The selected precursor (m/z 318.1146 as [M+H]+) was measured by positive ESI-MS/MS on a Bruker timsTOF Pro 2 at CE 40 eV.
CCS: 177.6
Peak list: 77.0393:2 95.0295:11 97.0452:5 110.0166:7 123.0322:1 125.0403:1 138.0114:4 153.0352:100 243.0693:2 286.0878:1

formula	C17H16FNO4
name	methyl 3-(5-fluoro-2-methoxybenzamido)-5-methylbenzoate
smiles	COC(=O)c1cc(C)cc(NC(=O)c2cc(F)ccc2OC)c1
